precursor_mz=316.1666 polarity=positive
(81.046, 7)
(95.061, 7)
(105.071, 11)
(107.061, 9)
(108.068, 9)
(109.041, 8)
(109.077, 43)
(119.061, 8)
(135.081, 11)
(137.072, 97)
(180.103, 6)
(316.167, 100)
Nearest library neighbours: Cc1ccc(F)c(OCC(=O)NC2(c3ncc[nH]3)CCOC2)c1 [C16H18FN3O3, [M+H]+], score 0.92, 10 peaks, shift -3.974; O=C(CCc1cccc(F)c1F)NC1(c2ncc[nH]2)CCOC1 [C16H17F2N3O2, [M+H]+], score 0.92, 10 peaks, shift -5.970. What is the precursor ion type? [M+H]+. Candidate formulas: C17H21N3O3 (+3.3 ppm), C11H22N7O2P (+6.5 ppm), C10H18FN9O2 (+8.2 ppm), C17H24ClF2N (+8.9 ppm), C22H21NO (-9.5 ppm); 33 CHNOPSFCl formulas within 10 ppm. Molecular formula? C17H21N3O3. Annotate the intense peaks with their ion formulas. 137.072 C7H9N2O+; 135.081 C9H11O+; 109.077 C6H9N2+; 108.068 C6H8N2+; 105.071 C8H9+. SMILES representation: Cc1ccc(OCC(=O)NC2(c3ncc[nH]3)CCOC2)cc1C. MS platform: Bruker timsTOF Pro 2. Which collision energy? stepped 20/40/60 eV. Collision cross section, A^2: 173.6.
